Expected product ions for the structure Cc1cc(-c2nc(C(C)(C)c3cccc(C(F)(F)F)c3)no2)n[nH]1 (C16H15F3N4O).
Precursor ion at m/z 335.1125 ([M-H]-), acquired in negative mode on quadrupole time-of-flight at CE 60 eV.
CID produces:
106.041=1000;
122.036=388;
90.010=187;
81.046=146 [C4H5N2-];
121.028=80;
78.035=80;
66.035=58 [C4H4N-];
105.032=29
Collision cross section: 184.6
